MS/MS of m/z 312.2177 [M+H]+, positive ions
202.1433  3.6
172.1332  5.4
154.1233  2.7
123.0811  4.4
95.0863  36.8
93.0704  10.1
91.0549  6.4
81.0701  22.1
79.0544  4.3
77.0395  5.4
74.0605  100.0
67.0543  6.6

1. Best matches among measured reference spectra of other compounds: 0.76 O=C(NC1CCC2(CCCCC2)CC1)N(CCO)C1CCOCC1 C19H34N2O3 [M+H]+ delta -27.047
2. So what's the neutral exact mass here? 311.2097
3. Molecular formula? C17H29NO4
4. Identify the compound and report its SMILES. O=C(C(O)C1CCCCC1)N1CCOC2(CCOCC2)CC1
5. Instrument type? Bruker timsTOF Pro 2
6. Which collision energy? 40 eV
7. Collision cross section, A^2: 176.2
